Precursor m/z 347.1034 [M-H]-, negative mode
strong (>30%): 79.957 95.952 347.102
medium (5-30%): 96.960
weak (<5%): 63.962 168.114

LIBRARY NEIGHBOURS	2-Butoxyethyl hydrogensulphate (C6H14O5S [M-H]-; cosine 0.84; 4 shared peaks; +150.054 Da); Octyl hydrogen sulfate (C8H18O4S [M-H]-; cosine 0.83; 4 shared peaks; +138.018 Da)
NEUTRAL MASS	348.1104
FORMULA	C12H20N4O6S
DIAGNOSTIC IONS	96.960 = hydrogen sulfate; 79.957 = SO3 radical anion
CLASS	Organic acids and derivatives > Carboxylic acids and derivatives
GROUPS	amide, secondary amine, urea, piperidine
SMILES	O=C(NC1CCNCC1)C1CCC2CN1C(=O)N2OS(=O)(=O)O
NAME	Relebactam
INSTRUMENT	Orbitrap ID-X, MSn scans merged into one pseudo-MS2
COLLISION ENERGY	merged NCE 20/40/45/60
